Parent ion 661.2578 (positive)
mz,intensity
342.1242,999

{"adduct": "[2M+Na]+", "formula": "C13H19F2N3O4", "precursor_ion": "C26H38F4N6NaO8+", "instrument": "Bruker timsTOF Pro 2", "collision_energy": "20 eV", "ccs": "231.2"}
